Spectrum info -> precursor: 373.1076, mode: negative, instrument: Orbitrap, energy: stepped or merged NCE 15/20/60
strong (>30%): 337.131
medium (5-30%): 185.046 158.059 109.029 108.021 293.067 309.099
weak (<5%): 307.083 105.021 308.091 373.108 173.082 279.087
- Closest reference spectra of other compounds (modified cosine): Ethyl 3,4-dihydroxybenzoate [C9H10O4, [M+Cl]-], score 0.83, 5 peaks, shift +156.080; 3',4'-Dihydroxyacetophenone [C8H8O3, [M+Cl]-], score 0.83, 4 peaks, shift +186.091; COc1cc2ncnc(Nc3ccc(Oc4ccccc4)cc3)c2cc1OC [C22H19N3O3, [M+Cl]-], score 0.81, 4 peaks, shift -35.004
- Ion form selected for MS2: [M+Cl]-
- Give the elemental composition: C18H18N4O3
- Interpreted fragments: 337.131 C18H17N4O3-; 309.099 C16H13N4O3-; 293.067 C15H9N4O3-; 185.046 C9H5N4O-; 158.059 C8H6N4-
- Which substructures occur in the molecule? amide; methoxy; benzene ring
- Give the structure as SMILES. c1(-c2ncn[nH]2)cccc(NC(=O)c2ccc(OCC)c(OC)c2)c1
